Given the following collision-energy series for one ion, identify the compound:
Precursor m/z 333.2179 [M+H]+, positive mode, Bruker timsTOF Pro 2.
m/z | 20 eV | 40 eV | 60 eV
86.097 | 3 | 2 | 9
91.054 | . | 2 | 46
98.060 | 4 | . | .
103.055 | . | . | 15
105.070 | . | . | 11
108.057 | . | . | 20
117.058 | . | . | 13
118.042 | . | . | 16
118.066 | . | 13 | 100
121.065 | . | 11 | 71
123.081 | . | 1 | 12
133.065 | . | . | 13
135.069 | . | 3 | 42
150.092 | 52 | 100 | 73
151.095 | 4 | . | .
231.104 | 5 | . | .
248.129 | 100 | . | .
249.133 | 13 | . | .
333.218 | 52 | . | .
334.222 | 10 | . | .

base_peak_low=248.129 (C14H18NO3+); base_peak_high=118.066 (C8H8N+)
{"fragments": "248.129 C14H18NO3+, 150.092 C9H12NO+, 135.069 C8H9NO+, 133.065 C9H9O+, 123.081 C8H11O+, 121.065 C8H9O+, 118.066 C8H8N+, 118.042 C8H6O+", "formula": "C19H28N2O3", "smiles": "COc1ccccc1C(CNC(=O)C1(O)CCC1)N1CCCCC1"}
